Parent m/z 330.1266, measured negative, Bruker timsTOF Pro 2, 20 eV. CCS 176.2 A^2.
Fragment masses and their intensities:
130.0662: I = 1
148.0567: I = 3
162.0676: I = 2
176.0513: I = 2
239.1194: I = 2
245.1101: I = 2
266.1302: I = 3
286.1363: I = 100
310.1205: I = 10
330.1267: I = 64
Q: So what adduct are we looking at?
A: [M-H]-
Q: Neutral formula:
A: C17H18FN3O3
Q: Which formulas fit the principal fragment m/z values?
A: 310.1205 C17H16N3O3-; 286.1363 C16H17FN3O-; 266.1302 C16H16N3O-
Q: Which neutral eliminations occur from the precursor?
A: FH (hydrogen fluoride) to 310.1205, CO2 (carbon dioxide) to 286.1363
Q: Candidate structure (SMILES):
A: Cc1nn(C)c(C)c1C(=O)N1CCc2c(F)ccc(C(=O)O)c2C1
